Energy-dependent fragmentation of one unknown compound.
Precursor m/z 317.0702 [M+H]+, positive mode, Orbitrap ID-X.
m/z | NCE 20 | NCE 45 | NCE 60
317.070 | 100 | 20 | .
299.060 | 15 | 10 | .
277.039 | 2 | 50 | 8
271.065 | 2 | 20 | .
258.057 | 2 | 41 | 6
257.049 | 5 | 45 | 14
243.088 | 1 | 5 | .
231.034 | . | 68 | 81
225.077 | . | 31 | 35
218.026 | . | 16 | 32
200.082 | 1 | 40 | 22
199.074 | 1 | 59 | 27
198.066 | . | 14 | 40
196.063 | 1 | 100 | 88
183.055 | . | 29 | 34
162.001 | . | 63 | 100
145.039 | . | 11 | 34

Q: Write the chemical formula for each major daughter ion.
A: 299.060 C14H11N4O2S+; 277.039 C11H9N4O3S+; 271.065 C13H11N4OS+; 257.049 C12H9N4OS+; 231.034 C10H7N4OS+; 225.077 C12H9N4O+
Q: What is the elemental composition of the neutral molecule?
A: C14H12N4O3S
Q: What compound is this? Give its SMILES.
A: c1cccc2c1c(=O)n(CC=C)c1nnc(SCC(=O)O)n21
